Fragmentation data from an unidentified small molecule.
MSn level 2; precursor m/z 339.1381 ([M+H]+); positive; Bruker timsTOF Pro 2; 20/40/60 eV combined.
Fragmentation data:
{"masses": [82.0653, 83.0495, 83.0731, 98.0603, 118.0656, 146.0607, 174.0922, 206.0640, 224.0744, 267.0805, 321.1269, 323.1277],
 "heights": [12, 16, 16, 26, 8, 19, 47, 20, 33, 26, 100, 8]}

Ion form [M+H]+; neutral M computed as 339.1381 - 1.0073 = 338.1308.
Searched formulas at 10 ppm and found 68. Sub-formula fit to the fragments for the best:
C15H20FN4O2P +0.1 ppm, 92%
C14H16F2N6O2 +1.6 ppm, 92%
C16H22N2O4S +2.4 ppm, 98%
C17H15FN6O +5.0 ppm, 92%
best_formula=C16H22N2O4S ppm_error=+2.4 rdbe=7
Identify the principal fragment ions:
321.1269 C16H21N2O3S+, loss of water (H2O)
267.0805 C12H15N2O3S+, loss of C4H8O
224.0744 C11H14NO2S+, loss of C5H9NO2
174.0922 C11H12NO+, loss of C5H11NO3S
98.0603 C5H8NO+, loss of C11H15NO3S
Rough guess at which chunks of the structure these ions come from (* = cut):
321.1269 *C1CCCN(S(=O)(=O)c2cccc(NC(=O)C3CCC3)c2)C1
224.0744 *c1cccc(S(=O)(=O)N2CCCC(*)C2)c1
174.0922 *c1cccc(NC(=O)C2CCC2)c1
98.0603 *NC(=O)C1CCC1
The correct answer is N-{3-[(3-hydroxypiperidin-1-yl)sulfonyl]phenyl}cyclobutanecarboxamide, C16H22N2O4S, SMILES O=C(Nc1cccc(S(=O)(=O)N2CCCC(O)C2)c1)C1CCC1.
